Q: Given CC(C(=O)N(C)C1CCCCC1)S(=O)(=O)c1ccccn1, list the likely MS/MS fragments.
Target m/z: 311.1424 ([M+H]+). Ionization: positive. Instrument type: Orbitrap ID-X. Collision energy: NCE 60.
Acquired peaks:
55.0540 / 18, 71.0489 / 6, 78.0335 / 12, 83.0851 / 5, 91.0538 / 5, 96.0440 / 100, 98.0055 / 4, 98.0960 / 20,
100.1117 / 5, 104.0492 / 7, 105.0568 / 10, 106.0647 / 27, 116.0491 / 10, 133.0517 / 10, 134.0596 / 66, 144.0110 / 22,
170.0267 / 6, 198.0217 / 20, 231.1486 / 4
